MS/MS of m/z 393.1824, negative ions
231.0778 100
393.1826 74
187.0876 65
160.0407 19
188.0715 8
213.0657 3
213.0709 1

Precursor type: [M-H]-. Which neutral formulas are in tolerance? C23H26N2O4 (+1.1 ppm), C10H29Cl2FN10O (+2.5 ppm), C16H31FN4O2S2 (+6.2 ppm); 89 CHNOPSFCl formulas within 10 ppm. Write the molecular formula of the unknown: C23H26N2O4. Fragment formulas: 231.0778 C12H11N2O3-; 188.0715 C11H10NO2-; 187.0876 C11H11N2O-; 160.0407 C9H6NO2-. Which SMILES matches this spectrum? c1cc2c(cc1C)C(=O)N(C(C)C(=O)NCC(CC(C)O)c1ccccc1)C2=O. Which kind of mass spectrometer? Bruker timsTOF Pro 2. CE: 20 eV. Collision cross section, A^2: 196.2.
